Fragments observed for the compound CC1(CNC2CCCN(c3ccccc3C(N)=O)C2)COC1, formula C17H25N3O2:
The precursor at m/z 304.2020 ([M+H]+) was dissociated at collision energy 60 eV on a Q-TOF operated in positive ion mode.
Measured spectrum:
Ion m/z = 77.039 105.034 130.066 132.046 158.061 167.074 168.081 186.093
RelativeIntensity = 253 229 802 602 999 477 572 456
